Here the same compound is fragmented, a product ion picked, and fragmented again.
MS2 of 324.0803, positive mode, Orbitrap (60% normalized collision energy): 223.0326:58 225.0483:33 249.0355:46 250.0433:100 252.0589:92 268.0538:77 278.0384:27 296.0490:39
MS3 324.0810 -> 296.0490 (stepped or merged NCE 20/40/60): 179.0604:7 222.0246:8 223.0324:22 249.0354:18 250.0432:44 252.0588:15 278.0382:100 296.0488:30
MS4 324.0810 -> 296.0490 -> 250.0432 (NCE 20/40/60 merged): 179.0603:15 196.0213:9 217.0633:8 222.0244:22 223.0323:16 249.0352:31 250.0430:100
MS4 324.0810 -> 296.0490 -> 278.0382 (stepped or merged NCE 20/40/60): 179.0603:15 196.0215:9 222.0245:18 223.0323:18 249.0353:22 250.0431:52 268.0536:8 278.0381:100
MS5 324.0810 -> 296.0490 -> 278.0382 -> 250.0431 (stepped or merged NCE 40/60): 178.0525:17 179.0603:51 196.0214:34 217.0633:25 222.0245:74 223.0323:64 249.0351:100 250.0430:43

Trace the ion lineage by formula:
C17H14N3O2S+ -(C2H4)-> C15H10N3O2S+ -(CH2O2)-> C14H8N3S+
C17H14N3O2S+ -(C2H4)-> C15H10N3O2S+ -(H2O)-> C15H8N3OS+ -(CO)-> C14H8N3S+
Adduct: [M+H]+
Formula: C17H13N3O2S
Smiles: CCOC(=O)c1sc2nccc3c2c1N=CN3c1ccccc1
